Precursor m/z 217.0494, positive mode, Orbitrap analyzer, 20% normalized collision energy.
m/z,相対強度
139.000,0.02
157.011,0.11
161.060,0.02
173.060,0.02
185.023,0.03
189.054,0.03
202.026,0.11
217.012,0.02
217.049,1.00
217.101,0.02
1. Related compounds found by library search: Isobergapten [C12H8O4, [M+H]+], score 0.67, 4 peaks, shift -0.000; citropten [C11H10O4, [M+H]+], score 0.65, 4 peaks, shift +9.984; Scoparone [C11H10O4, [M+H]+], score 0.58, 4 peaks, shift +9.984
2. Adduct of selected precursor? [M+H]+
3. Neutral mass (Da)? 216.0423
4. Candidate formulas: C10H10F2OS (+0.4 ppm), C12H8O4 (-0.6 ppm), C7H9ClN4O2 (+3.3 ppm), C5H14ClN2O3P (-4.3 ppm), C7H11F3O2S (-4.9 ppm); 6 CHNOPSFCl formulas within 5 ppm
5. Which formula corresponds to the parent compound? C12H8O4
6. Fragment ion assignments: 202.026 C11H6O4+
7. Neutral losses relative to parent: CH3 (a methyl radical) to 202.026
8. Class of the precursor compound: Phenylpropanoids and polyketides > Coumarins and derivatives > Furanocoumarins
9. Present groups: methoxy; benzene ring; furan
10. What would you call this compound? methoxsalen
11. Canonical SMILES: COc1c2occc2cc2ccc(=O)oc12
12. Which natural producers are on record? Ruta graveolens, Pastinaca sativa, Apium graveolens and 70 more
